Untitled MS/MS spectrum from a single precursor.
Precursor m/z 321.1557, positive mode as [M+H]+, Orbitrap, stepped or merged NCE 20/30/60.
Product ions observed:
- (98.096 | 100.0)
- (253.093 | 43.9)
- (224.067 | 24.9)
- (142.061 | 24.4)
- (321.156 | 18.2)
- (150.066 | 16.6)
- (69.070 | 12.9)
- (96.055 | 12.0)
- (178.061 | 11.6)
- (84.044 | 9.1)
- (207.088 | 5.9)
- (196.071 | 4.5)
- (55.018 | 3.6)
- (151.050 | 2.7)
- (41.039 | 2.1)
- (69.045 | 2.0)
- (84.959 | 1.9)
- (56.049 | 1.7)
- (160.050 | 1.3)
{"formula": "C15H20N4O4", "smiles": "O=C(O)Cn1cc(NC(=O)C2CC(=O)N(C3CCCC3)C2)cn1"}
